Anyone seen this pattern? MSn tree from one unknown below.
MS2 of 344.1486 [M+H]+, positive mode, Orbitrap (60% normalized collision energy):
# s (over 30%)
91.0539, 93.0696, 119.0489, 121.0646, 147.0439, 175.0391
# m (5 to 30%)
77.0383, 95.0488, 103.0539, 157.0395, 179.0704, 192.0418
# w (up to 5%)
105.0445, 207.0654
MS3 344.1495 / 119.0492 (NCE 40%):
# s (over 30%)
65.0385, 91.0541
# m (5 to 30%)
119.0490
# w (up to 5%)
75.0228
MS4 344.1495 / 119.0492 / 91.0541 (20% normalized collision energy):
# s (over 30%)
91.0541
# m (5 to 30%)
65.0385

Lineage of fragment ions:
C19H22NO5+, minus C11H15NO4 gives C8H7O+, minus CO gives C7H7+
Question: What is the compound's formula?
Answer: C19H21NO5
Question: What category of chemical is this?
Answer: Cinnamic acids and derivatives
Question: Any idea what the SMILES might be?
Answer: COc1cc(C=CC(=O)NCCc2ccc(O)cc2)cc(OC)c1O
Question: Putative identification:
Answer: N-Trans-Sinapoyltyramine
